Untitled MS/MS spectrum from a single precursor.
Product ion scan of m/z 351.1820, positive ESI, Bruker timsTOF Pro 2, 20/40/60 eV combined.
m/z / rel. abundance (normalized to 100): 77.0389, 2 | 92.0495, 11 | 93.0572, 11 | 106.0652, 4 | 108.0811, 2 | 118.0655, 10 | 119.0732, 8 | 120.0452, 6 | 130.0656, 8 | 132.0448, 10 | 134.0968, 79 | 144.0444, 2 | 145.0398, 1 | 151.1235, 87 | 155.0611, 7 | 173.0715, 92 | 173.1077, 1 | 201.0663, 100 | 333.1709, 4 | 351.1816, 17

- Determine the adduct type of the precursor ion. [M+H]+
- Formula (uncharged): C20H22N4O2
- Proposed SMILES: C(=O)(CCc1nc2ccccc2c(=O)[nH]1)NC(c1ccccn1)C(C)C
